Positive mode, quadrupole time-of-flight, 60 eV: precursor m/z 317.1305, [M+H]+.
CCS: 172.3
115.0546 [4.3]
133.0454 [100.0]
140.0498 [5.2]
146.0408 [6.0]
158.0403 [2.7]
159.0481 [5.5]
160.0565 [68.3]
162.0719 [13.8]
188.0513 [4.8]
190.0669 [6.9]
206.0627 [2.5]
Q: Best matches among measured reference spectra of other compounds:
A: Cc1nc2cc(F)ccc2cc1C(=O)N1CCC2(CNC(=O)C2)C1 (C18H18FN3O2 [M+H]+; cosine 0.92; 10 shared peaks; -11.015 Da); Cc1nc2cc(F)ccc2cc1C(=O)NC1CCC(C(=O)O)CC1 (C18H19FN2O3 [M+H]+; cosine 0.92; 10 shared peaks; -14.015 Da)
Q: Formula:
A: C17H17FN2O3
Q: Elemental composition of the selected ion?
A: C17H18FN2O3+
Q: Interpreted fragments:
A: 190.0669 C11H9FNO+; 162.0719 C10H9FN+; 160.0565 C10H7FN+; 159.0481 C10H6FN+; 146.0408 C9H5FN+
Q: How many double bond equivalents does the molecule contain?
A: 10
Q: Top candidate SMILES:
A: Cc1nc2cc(F)ccc2cc1C(=O)N1CCCCC1C(=O)O
